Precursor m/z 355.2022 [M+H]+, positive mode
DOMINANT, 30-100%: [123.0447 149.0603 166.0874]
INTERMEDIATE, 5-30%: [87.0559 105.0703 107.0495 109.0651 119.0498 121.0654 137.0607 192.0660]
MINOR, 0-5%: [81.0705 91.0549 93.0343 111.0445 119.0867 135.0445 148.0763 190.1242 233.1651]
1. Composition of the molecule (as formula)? C21H26N2O3
2. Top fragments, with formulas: 166.0874 C9H12NO2+, 149.0603 C9H9O2+, 137.0607 C8H9O2+, 123.0447 C7H7O2+, 121.0654 C8H9O+
3. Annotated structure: c12cc(O)ccc1CN(C(=O)NCC(C)(C)c1ccccc1C)CCO2
4. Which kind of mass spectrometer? Bruker timsTOF Pro 2
5. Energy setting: 40 eV
6. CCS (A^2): 178.4
